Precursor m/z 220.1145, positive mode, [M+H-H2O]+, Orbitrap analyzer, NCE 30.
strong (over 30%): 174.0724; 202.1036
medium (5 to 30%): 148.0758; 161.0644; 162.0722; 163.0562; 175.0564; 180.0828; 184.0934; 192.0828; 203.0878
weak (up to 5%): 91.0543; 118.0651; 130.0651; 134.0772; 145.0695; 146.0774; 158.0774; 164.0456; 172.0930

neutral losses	H3N (ammonia) to 203.0878; H2O (water) to 202.1036; C2H4 (ethylene) to 192.0828; H4O2 (two waters) to 184.0934
formula	C11H16BNO4
smiles	NCC1OB(O)c2c(OCCCO)cccc21
name	Epetraborole
